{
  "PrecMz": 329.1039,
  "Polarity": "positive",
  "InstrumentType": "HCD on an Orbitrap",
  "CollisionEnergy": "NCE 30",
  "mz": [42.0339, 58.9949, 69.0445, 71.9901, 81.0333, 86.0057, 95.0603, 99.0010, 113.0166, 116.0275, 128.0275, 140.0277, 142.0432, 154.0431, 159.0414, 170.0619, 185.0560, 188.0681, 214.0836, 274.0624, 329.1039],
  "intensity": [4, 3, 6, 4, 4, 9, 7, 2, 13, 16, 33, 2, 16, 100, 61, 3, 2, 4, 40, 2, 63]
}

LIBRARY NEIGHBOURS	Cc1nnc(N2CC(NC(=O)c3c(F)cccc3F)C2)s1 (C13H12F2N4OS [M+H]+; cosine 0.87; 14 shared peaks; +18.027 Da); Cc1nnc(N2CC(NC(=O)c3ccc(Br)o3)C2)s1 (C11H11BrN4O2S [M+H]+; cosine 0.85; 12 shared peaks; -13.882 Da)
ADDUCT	[M+H]+
FORMULA	C14H15F3N4S
FRAGMENTS	214.0836 C11H11F3N+; 159.0414 C8H6F3+; 154.0431 C6H8N3S+
SMILES	Cc1nnc(N2CC(NCc3cccc(C(F)(F)F)c3)C2)s1
